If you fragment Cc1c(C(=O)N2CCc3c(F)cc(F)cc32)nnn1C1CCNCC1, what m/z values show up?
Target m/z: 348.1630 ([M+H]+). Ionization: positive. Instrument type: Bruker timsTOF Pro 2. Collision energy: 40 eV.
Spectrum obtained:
mz[82.0662] = 0.61 C5H8N+
mz[84.0819] = 1.00 C5H10N+
mz[96.0819] = 0.13
mz[108.0814] = 0.27
mz[136.0766] = 0.46
mz[166.0469] = 0.12 C9H6F2N+
mz[168.0625] = 0.51
mz[192.0622] = 0.98
mz[194.0653] = 0.15
mz[194.0776] = 0.38
mz[208.0801] = 0.16
mz[209.0890] = 0.58
mz[220.0575] = 0.12
mz[222.0602] = 0.18
mz[233.0891] = 0.13
mz[237.0842] = 0.35
